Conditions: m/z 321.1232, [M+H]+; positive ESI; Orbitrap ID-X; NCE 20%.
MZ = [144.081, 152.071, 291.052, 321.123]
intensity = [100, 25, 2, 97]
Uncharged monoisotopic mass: 320.1161. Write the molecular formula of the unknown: C19H16N2O3. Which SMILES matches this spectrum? O=C(Nc1ccc2c(c1)OCCO2)Nc1cccc2ccccc12.
